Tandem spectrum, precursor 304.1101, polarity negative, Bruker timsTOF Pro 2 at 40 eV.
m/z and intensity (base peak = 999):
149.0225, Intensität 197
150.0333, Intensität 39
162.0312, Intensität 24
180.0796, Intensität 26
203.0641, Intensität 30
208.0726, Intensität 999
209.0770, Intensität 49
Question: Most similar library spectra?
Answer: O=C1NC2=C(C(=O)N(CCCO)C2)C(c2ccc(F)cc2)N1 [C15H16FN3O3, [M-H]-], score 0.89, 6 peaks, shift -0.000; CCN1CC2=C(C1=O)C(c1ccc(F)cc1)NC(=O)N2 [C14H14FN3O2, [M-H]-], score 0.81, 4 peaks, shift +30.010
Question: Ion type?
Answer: [M-H]-
Question: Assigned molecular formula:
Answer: C15H16FN3O3
Question: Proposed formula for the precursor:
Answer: C15H15FN3O3-
Question: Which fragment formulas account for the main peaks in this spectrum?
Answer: 208.0726 C9H10N3O3-
Question: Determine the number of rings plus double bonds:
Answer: 9
Question: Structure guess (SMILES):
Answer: O=C1NC2=C(C(=O)N(CCCO)C2)C(c2cccc(F)c2)N1
